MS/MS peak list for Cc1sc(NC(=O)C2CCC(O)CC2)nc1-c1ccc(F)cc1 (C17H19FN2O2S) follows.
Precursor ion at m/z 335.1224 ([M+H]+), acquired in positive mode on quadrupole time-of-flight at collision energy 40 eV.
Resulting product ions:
-----
(209.055;100)
(81.070;24)
(167.032;7)
(211.052;5)
(79.054;5)
-----
Collision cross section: 185.3
